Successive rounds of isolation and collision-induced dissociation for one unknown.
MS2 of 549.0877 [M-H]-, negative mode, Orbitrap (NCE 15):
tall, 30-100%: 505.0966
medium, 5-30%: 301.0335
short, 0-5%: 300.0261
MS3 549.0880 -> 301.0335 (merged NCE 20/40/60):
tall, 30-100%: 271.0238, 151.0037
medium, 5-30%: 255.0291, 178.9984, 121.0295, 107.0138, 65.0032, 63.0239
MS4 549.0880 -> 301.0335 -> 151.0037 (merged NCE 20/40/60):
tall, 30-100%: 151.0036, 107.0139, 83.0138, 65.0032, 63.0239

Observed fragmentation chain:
C24H21O15- -(C9H12O8)-> C15H9O7- -(C8H6O3)-> C7H3O4-
1. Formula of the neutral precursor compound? C24H22O15
2. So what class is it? Flavonoid glycosides
3. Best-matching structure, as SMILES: OC1C(Oc2c(-c3ccc(O)c(O)c3)oc3cc(O)cc(O)c3c2=O)OC(COC(=O)CC(=O)O)C(O)C1O
4. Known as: Quercetin 3-O-malonylglucoside
